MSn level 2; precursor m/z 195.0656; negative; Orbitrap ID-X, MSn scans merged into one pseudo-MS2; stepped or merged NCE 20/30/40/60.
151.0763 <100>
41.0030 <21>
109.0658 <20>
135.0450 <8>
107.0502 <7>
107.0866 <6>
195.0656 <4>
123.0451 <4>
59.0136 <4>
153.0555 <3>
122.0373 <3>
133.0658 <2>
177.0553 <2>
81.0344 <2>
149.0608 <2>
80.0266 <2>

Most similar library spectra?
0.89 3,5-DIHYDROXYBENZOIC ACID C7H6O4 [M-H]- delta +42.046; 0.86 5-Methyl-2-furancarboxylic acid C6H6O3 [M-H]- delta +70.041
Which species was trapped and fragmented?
[M-H]-
Elemental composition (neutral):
C10H12O4
Interpreted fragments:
151.0763 C9H11O2-; 135.0450 C8H7O2-; 109.0658 C7H9O-; 107.0502 C7H7O-; 41.0030 C2HO-
Neutral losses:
CO2 (carbon dioxide) to 151.0763; C2H4O2 (acetic acid) to 135.0450
Class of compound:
Organoheterocyclic compounds > Pyrans > Pyranones and derivatives
Which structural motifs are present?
carboxylic acid
What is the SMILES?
Cc1oc(=O)ccc1CCCC(=O)O
